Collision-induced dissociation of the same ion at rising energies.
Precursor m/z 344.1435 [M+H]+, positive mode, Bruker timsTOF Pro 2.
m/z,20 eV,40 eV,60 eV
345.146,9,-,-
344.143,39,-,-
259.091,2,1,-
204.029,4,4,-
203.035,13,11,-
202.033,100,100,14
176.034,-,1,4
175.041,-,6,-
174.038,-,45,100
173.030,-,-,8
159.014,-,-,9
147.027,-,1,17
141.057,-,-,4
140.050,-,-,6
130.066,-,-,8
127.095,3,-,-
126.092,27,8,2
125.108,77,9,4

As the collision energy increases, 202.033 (C11H8NOS+) gives way to 174.038 (C10H8NS+) as the dominant ion.
Which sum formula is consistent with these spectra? C18H21N3O2S. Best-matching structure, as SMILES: s1cc(C)nc1-c1ccc(C(=O)NC(C)CN2CCCC2=O)cc1.
